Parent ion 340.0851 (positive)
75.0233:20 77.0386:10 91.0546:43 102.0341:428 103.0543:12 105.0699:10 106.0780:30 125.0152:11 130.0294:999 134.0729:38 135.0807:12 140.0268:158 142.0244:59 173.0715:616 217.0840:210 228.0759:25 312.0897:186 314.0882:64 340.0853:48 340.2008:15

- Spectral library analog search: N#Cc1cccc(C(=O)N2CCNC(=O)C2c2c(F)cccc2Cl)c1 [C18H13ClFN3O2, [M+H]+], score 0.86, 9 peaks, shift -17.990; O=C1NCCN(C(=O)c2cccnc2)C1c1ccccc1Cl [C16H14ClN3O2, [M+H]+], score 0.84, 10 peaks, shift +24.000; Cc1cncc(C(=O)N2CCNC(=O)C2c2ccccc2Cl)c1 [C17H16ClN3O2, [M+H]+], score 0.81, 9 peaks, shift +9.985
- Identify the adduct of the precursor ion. [M+H]+
- Calc. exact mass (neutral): 339.0775
- Which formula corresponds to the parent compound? C18H14ClN3O2
- Identify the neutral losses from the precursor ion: CO (carbon monoxide) to 312.0897
- Diagnostic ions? 91.0546 = benzyl/tropylium
- What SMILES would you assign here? N#Cc1ccc(C(=O)N2CCNC(=O)C2c2ccccc2Cl)cc1
- What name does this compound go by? 4-[2-(2-chlorophenyl)-3-oxopiperazine-1-carbonyl]benzonitrile
- Which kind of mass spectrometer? Bruker timsTOF Pro 2
- Which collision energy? 20/40/60 eV combined
- Collision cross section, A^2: 181.2
